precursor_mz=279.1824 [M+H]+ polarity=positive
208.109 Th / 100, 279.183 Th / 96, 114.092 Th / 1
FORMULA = C14H22N4O2
NEUTRAL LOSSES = C4H9N (pyrrolidine) to 208.109
SMILES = COC1CC(CN2CCCC2)N(C(=O)c2cn[nH]c2)C1
INSTRUMENT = Bruker timsTOF Pro 2
COLLISION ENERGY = 20 eV
CCS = 166.1
